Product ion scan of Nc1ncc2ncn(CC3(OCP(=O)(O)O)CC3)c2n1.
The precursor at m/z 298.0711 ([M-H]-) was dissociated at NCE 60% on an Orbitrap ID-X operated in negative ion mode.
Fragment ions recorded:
+++ (>30%): [134.0467]
++ (5-30%): [62.9637 / 78.9585 / 107.0358]
+ (<5%): [80.9742 / 92.9746 / 163.0160]
